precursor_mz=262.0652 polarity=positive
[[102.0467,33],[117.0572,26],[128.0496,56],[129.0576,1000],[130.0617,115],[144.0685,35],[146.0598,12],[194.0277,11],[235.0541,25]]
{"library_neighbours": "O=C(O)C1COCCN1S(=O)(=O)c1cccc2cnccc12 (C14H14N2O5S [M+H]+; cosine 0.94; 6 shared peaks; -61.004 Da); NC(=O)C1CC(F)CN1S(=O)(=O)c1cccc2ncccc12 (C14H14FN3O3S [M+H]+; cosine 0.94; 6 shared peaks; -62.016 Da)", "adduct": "[M+H]+", "formula": "C12H11N3O2S", "smiles": "CC(C#N)NS(=O)(=O)c1cccc2ncccc12", "instrument": "Bruker timsTOF Pro 2", "collision_energy": "40 eV", "ccs": "154.4"}
